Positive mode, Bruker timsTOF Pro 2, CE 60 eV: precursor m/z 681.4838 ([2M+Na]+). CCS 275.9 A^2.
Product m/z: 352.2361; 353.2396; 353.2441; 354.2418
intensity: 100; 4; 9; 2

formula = C20H31N3O
precursor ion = C40H62N6NaO2+
fragments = 352.2361 C20H31N3NaO+
rdbe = 7
